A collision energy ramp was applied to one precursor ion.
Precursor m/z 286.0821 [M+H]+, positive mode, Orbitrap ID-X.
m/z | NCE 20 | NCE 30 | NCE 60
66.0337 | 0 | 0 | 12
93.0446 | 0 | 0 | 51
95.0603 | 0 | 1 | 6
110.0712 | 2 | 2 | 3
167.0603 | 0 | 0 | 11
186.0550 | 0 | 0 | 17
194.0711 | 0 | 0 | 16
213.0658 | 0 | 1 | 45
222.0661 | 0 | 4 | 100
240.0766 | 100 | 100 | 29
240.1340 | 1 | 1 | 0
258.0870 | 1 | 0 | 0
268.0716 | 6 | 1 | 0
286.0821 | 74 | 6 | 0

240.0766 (C13H10N3O2+) is most intense at low collision energy but is overtaken by 222.0661 (C13H8N3O+) at high collision energy.
1. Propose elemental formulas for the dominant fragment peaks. 240.0766 C13H10N3O2+; 222.0661 C13H8N3O+; 194.0711 C12H8N3+; 186.0550 C11H8NO2+; 93.0446 C5H5N2+; 66.0337 C4H4N+
2. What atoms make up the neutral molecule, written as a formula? C14H11N3O4
3. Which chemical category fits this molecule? Amino acids, peptides, and analogues
4. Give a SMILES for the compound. O=C1c2ccccc2C(=O)N1C(Cc1cnc[nH]1)C(=O)O
